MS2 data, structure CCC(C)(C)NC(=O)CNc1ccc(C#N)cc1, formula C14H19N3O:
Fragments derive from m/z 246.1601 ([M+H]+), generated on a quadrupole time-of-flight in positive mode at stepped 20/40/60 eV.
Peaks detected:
77.0386/10 [C6H5+]
103.0425/12 [C7H5N+]
131.0607/100 [C8H7N2+]
246.1593/12 [C14H20N3O+]
